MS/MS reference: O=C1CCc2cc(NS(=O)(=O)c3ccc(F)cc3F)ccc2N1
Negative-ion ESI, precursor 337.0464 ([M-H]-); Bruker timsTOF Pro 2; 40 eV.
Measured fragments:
Large, >30%: [160.064 [C9H8N2O-],161.072 [C9H9N2O-],210.071,211.067,225.047,251.062,253.078,317.040 [C15H10FN2O3S-]]
